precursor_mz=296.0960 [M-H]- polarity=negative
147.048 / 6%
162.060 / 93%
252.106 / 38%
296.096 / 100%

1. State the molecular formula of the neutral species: C14H19NO4S
2. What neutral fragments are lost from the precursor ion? CO2 (carbon dioxide) to 252.106
3. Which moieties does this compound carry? carboxylic acid, sulfonamide, benzene ring
4. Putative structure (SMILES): c1cc(CNS(=O)(=O)C2(C(C)C)CC2)ccc1C(=O)O
5. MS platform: Bruker timsTOF Pro 2
6. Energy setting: 20 eV
7. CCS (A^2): 197.4
